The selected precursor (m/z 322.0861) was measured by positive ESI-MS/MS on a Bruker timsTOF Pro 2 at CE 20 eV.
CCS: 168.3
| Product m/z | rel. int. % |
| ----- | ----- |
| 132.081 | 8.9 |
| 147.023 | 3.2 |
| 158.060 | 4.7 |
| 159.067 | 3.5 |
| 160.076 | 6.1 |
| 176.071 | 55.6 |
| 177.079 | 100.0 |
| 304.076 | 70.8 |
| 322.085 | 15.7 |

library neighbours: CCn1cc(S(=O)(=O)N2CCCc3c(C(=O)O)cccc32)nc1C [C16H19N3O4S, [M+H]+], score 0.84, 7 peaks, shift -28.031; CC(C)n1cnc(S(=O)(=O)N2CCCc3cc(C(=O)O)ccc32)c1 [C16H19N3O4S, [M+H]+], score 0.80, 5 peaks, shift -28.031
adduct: [M+H]+
neutral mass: 321.0783
candidate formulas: C9H18F3N3O2S2 (-1.3 ppm), C14H15N3O4S (+1.5 ppm), C11H13F2N3O6 (+4.9 ppm), C11H19N3O4S2 (-9.0 ppm); 71 CHNOPSFCl formulas within 10 ppm
formula: C14H15N3O4S
fragments: 304.076 C14H14N3O3S+; 177.079 C10H11NO2+; 176.071 C10H10NO2+; 160.076 C10H10NO+; 132.081 C9H10N+
smiles: C(=O)(O)c1cccc2c1CCCN2S(=O)(=O)c1cnn(C)c1
